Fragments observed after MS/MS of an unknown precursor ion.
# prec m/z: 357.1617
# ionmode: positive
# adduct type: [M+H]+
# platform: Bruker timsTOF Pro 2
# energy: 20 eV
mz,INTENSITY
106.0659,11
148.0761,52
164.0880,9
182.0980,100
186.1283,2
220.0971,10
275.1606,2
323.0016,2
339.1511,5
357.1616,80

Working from [M+H]+: M = 357.1617 - 1.0073 = 356.1544 Da.
Of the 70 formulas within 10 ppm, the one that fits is C20H21FN2O3 (+2.3 ppm, RDBE 11).
Proposed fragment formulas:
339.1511 C20H20FN2O2+, loss of water (H2O)
220.0971 C12H14NO3+, loss of C8H8FN
182.0980 C10H13FNO+, loss of C10H9NO2
164.0880 C10H11FN+, loss of C10H11NO3
148.0761 C9H10NO+, loss of C11H12FNO2
Pieces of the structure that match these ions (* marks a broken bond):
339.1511 *CCN(CC(*)c1ccc(F)cc1)C(=O)Cc1ccc(NC(C)=O)cc1
182.0980 *N1CCOC(c2ccc(F)cc2)C1
148.0761 *Cc1ccc(NC(C)=O)cc1
With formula C20H21FN2O3, the structure that explains the spectrum is N1(C(=O)Cc2ccc(NC(C)=O)cc2)CCOC(c2ccc(F)cc2)C1.
